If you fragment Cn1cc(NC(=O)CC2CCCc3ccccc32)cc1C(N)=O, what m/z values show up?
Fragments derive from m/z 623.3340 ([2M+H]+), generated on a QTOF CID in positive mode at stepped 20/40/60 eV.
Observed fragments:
312.171(1.00) "C18H22N3O2+", 269.166(0.17) "C17H21N2O+", 131.087(0.03) "C10H11+", 140.083(0.02) "C6H10N3O+"
